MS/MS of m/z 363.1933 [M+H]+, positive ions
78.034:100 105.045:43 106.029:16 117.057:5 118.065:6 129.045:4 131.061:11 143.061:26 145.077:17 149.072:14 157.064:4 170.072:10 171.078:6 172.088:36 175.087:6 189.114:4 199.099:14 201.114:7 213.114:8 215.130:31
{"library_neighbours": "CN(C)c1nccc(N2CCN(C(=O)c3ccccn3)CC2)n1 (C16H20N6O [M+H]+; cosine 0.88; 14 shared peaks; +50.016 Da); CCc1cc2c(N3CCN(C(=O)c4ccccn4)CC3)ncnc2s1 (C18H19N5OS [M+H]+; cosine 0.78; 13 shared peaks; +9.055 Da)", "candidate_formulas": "C18H31ClO5 (+0.1 ppm), C17H31FN2OS2 (-0.4 ppm), C12H24ClFN10 (+0.6 ppm), C20H22N6O (+1.4 ppm), C24H26O3 (-6.0 ppm); 58 CHNOPSFCl formulas within 10 ppm", "formula": "C20H22N6O", "precursor_ion": "C20H23N6O+", "smiles": "c1ccc2c(N(C)C)nc(N3CCN(C(=O)c4ccccn4)CC3)nc2c1", "instrument": "Bruker timsTOF Pro 2", "collision_energy": "60 eV", "ccs": "183.6"}
